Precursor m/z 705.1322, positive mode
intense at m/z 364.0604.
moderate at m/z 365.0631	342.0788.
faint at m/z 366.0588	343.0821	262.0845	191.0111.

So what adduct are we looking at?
[2M+Na]+
Molecular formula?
C13H15F4NO3S
Double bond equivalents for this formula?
5
Instrument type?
Bruker timsTOF Pro 2
Energy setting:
20/40/60 eV combined
Collision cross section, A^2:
235.1
